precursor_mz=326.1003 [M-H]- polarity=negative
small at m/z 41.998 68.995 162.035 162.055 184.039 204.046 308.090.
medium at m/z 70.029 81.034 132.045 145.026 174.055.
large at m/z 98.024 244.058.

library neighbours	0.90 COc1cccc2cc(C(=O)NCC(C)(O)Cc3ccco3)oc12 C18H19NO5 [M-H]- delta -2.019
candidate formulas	C14H18F5NS (-1.3 ppm), C16H16F3NO3 (-2.0 ppm), C11H22FN3O3S2 (-3.3 ppm), C14H16ClF2N5 (+4.1 ppm); 30 CHNOPSFCl formulas within 5 ppm
formula	C16H16F3NO3
fragments	145.026 C7H4F3-; 98.024 C4H4NO2-; 70.029 C3H4NO-
smiles	CC(O)(CNC(=O)c1ccccc1C(F)(F)F)Cc1ccco1
instrument	Orbitrap ID-X
collision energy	30% (normalized)
